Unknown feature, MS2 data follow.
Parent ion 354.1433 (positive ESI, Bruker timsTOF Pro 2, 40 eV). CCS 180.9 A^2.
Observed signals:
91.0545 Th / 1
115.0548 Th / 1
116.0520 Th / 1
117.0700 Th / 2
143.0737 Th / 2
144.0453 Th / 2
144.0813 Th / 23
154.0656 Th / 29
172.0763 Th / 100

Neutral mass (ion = [M+H]+): 354.1433 - 1.0073 = 353.1360 Da.
Of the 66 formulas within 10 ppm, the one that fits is C17H18F3N3O2 (+2.6 ppm, RDBE 9).
Diagnostic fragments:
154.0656 C11H8N+, loss of C6H11F3N2O2
144.0813 C10H10N+, loss of C7H9F3N2O2
Putative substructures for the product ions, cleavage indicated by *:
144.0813 *c1cc2ccccc2n1CC
Which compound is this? 1-ethyl-N-[2-oxo-1-(2,2,2-trifluoroethyl)pyrrolidin-3-yl]-1H-indole-2-carboxamide, C17H18F3N3O2, SMILES CCn1c(C(=O)NC2CCN(CC(F)(F)F)C2=O)cc2ccccc21.
